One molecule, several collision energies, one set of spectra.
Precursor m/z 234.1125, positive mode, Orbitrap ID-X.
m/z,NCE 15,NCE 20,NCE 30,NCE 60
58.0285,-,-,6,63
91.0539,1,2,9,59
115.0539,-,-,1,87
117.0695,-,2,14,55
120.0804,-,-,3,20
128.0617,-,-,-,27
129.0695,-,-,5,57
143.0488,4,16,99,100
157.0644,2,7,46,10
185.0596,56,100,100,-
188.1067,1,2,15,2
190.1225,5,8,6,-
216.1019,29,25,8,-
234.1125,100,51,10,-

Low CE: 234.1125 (C13H16NO3+) most intense. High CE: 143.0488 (C10H7O+) most intense.
{"adduct": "[M+H]+", "fragments": "216.1019 C13H14NO2+, 188.1067 C12H14NO+, 185.0596 C12H9O2+, 157.0644 C11H9O+, 143.0488 C10H7O+, 129.0695 C10H9+, 128.0617 C10H8+, 120.0804 C8H10N+", "formula": "C13H15NO3", "smiles": "c1(C2C(C(=O)O)CCC(=O)N2C)ccccc1"}
